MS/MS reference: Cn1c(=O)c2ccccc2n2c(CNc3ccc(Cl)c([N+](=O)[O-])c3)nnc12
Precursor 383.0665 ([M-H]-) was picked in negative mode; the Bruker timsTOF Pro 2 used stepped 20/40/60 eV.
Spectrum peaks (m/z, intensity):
117.046; 2 / 142.041; 5 / 145.041; 3 / 156.044; 3 / 156.057; 4 / 184.040; 5 / 199.063; 100 [C10H7N4O-] / 383.067; 8 [C17H12ClN6O3-]
CCS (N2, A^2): 186.5
